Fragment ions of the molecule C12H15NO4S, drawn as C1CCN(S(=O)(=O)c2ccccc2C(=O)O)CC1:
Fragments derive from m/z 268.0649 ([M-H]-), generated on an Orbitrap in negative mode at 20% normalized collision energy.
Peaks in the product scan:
63.962 : 10%,
64.970 : 27%,
141.001 : 100%,
148.043 : 4%,
224.075 : 34%,
268.065 : 6%
